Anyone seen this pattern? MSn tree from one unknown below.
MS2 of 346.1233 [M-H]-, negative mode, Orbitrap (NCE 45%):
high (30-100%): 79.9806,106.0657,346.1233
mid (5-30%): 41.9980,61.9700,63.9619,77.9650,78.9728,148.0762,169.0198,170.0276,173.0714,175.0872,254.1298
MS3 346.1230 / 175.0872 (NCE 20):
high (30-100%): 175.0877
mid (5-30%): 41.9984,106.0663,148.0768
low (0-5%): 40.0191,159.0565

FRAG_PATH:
C17H20N3O3S-, minus C7H9NO2S gives C10H11N2O-
State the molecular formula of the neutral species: C17H21N3O3S
Any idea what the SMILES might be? Cc1c(C(=O)N2CCCC2c2cccn2C)cccc1S(N)(=O)=O
